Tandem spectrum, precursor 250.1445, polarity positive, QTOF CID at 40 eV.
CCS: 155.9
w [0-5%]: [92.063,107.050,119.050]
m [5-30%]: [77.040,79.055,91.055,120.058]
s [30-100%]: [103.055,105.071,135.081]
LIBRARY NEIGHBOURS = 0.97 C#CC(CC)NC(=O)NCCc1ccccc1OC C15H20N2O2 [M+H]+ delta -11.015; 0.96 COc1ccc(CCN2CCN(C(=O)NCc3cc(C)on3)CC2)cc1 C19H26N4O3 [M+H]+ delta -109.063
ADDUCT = [M+H]+
CANDIDATE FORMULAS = C11H20FNO4 (-1.7 ppm), C14H19NO3 (+2.9 ppm), C7H16FN7O2 (+9.1 ppm); 8 CHNOPSFCl formulas within 10 ppm
FORMULA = C14H19NO3
SMILES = COc1ccc(CCN2CCCC2C(=O)O)cc1
NAME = 1-[2-(4-methoxyphenyl)ethyl]pyrrolidine-2-carboxylic acid
